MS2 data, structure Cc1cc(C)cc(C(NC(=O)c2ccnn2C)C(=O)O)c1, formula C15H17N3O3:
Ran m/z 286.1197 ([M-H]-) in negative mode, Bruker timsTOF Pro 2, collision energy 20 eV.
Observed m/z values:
81.0456/26.4 (C4H5N2-)
132.0816/22.1 (C9H10N-)
160.0770/6.1 (C10H10NO-)
242.1303/100.0 (C14H16N3O-)
CCS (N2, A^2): 260.7
